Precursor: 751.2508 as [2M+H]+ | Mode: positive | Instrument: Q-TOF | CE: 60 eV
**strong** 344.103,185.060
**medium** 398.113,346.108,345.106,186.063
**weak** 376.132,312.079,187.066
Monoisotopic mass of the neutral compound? 375.1219. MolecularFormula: C21H17N3O4. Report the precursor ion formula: C42H35N6O8+. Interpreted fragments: 344.103 C20H14N3O3+, 185.060 C12H9O2+. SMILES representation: N(C(=O)c1cc2ccccc2cc1OC)c1ccc2[nH]nc(C(=O)OC)c2c1.
